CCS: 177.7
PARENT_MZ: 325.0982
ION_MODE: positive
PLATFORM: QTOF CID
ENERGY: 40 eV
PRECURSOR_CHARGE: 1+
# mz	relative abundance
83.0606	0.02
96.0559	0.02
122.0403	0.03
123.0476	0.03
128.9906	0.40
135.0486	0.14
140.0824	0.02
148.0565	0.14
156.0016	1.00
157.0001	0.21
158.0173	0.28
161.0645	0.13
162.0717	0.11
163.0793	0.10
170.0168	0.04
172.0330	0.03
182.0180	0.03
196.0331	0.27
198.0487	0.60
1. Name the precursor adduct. [M+H]+
2. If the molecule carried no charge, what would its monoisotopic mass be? 324.0902
3. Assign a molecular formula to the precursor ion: C13H15ClFN6O+
4. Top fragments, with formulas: 198.0487 C10H10ClFN+; 196.0331 C10H8ClFN+; 161.0645 C10H8FN+; 158.0173 C7H6ClFN+; 156.0016 C7H4ClFN+; 148.0565 C9H7FN+; 135.0486 C8H6FN+; 128.9906 C6H3ClF+
5. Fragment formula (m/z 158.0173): C7H6ClFN+
6. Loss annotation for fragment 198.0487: C3H5N5O
7. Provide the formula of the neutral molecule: C13H14ClFN6O
8. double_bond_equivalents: 9
9. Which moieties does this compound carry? amide, aniline nitrogen, benzene ring, pyrrolidine, aryl fluoride, aryl chloride
10. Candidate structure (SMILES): n1ncn(CC(=O)NC2CCN(c3ccc(Cl)c(F)c3)C2)n1
11. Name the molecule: N-[1-(4-chloro-3-fluorophenyl)pyrrolidin-3-yl]-2-(1H-1,2,3,4-tetrazol-1-yl)acetamide
